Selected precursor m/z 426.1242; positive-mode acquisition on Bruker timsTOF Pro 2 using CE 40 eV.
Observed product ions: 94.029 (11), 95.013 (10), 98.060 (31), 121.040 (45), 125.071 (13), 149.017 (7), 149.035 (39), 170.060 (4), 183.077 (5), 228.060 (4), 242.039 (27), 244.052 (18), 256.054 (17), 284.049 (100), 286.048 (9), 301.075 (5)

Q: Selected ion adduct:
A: [M+H]+
Q: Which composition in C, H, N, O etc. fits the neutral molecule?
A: C20H19N5O4S
Q: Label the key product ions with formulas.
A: 284.049 C14H10N3O2S+, 242.039 C12H8N3OS+, 149.035 C7H5N2O2+, 121.040 C6H5N2O+, 98.060 C5H8NO+
Q: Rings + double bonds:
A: 14
Q: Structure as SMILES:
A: O=C(CSc1nnc(-c2ccco2)n1-c1ccccc1)NC(=O)CN1CCCC1=O
